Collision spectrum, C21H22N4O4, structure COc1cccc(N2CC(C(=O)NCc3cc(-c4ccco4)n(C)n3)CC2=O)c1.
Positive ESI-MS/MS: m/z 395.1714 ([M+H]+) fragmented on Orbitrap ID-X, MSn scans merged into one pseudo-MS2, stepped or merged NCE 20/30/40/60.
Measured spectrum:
65.0384:12[C5H5+] 77.0384:5[C6H5+] 89.0384:18[C7H5+] 90.0463:10[C7H6+] 91.0541:5[C7H7+] 92.0493:6[C6H6N+] 118.0412:5[C8H6O+] 120.0442:5[C7H6NO+] 136.0756:9[C8H10NO+] 161.0708:100[C9H9N2O+] 260.1029:15[C13H14N3O3+] 395.1712:18[C21H23N4O4+]
